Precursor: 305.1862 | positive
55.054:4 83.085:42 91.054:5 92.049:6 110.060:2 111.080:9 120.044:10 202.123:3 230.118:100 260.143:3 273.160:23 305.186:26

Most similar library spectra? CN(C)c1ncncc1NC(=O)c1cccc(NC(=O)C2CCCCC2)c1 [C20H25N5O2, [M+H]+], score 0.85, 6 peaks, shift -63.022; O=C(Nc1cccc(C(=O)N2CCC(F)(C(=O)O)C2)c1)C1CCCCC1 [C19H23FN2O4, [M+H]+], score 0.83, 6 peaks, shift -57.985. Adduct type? [M+H]+. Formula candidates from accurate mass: C17H24N2O3 (+0.8 ppm), C15H26F2N2S (+1.5 ppm), C14H25FN2O4 (-3.0 ppm), C12H25ClN6O (+3.6 ppm), C11H25N6O2P (+4.2 ppm); 7 CHNOPSFCl formulas within 5 ppm. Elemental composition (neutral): C17H24N2O3. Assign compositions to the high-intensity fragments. 273.160 C16H21N2O2+; 230.118 C14H16NO2+; 120.044 C7H6NO+; 111.080 C7H11O+; 92.049 C6H6N+; 91.054 C7H7+; 83.085 C6H11+; 55.054 C4H7+. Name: 3-[(cyclohexylcarbonyl)amino]-N-(2-methoxyethyl)benzamide. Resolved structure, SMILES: COCCNC(=O)c1cccc(NC(=O)C2CCCCC2)c1. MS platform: Orbitrap ID-X. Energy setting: merged NCE 20/30/60.
